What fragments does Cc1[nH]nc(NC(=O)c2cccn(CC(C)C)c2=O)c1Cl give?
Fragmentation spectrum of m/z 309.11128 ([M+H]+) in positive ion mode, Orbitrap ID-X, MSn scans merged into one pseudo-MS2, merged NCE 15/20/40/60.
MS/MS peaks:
196.09696 100
140.03412 74
178.08645 63
122.02354 48
309.11186 41
112.03922 38
57.06981 13
53.99742 7
67.01778 7
56.04945 7
66.03376 4
84.04430 3
291.10096 3
41.03860 2
